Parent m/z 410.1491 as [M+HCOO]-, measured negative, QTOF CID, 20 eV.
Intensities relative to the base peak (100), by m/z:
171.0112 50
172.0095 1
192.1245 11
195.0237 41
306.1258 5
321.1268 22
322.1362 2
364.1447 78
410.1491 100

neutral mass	365.1522
formula	C16H23N5O3S
precursor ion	C17H24N5O5S-
fragments	364.1447 C16H22N5O3S-
rdbe	8
smiles	C1CCC(CC)(CO)N1Cc1nnnn1-c1ccc(S(C)(=O)=O)cc1
name	(2-ethyl-1-{[1-(4-methanesulfonylphenyl)-1H-1,2,3,4-tetrazol-5-yl]methyl}pyrrolidin-2-yl)methanol
